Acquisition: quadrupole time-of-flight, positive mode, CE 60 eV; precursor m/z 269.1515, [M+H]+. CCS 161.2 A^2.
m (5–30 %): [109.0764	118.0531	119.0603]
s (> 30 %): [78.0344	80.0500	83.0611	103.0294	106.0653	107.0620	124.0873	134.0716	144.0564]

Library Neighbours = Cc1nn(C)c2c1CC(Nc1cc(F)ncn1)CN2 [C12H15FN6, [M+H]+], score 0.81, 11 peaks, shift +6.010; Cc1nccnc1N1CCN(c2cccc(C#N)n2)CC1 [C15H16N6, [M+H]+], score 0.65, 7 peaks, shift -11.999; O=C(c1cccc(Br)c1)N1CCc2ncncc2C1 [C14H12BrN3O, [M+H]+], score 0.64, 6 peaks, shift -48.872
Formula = C14H16N6
Precursor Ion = C14H17N6+
Smiles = n1cccc(C#N)c1NC1CNc2c(c(C)nn2C)C1
